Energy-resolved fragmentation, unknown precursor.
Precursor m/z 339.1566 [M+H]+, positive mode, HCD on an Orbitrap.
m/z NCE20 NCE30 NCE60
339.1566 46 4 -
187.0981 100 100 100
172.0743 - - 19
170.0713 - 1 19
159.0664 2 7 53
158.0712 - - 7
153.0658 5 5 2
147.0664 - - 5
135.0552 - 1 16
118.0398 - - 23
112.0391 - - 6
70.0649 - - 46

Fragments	187.0981 C10H11N4+; 172.0743 C9H8N4+; 170.0713 C10H8N3+; 159.0664 C8H7N4+; 135.0552 C7H7N2O+; 118.0398 C6H4N3+; 70.0649 C4H8N+
Formula	C17H18N6O2
Smiles	CNC(=O)c1cc(OC2CCN(c3ncnc4[nH]ccc34)C2)ccn1
